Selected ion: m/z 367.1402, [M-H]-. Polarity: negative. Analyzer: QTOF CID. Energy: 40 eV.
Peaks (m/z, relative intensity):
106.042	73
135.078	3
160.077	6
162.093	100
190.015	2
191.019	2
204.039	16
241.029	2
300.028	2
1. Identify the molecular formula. C17H19F3N4O2
2. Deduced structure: CC1CN(C(=O)NCc2cn(C)nc2C(F)(F)F)Cc2ccccc2O1
